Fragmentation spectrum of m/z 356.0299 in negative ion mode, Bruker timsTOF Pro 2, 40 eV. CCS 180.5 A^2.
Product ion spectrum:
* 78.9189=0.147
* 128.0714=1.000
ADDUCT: [M-H]-
NEUTRAL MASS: 357.0376
FORMULA: C15H17BrFNO3
FRAGMENTS: 128.0714 C6H10NO2-; 78.9189 Br-
GROUPS: carboxylic acid; amide; benzene ring; piperidine; aryl fluoride; aryl bromide
SMILES: C1(C(=O)O)CCN(C(=O)CCc2ccc(Br)cc2F)CC1
